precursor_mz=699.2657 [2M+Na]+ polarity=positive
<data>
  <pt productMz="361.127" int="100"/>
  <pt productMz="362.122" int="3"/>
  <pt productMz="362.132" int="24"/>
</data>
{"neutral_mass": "338.1379", "formula": "C18H18N4O3", "instrument": "Bruker timsTOF Pro 2", "collision_energy": "20 eV", "ccs": "256.1"}
